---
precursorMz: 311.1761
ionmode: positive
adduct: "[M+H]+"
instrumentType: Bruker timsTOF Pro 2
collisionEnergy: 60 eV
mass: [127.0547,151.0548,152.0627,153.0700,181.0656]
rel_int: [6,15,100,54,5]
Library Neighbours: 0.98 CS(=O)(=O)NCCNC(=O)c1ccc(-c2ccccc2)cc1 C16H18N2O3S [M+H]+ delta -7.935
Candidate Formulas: C19H22N2O2 (+2.2 ppm), C14H22F4N2O (+6.4 ppm), C12H27N2O5P (+9.9 ppm); 25 CHNOPSFCl formulas within 10 ppm
Formula: C19H22N2O2
Fragments: 153.0700 C12H9+; 152.0627 C12H8+; 151.0548 C12H7+
Name: (3S,4S)-1-{[1,1'-biphenyl]-2-carbonyl}-4-(dimethylamino)pyrrolidin-3-ol
Smiles: CN(C)C1CN(C(=O)c2ccccc2-c2ccccc2)CC1O
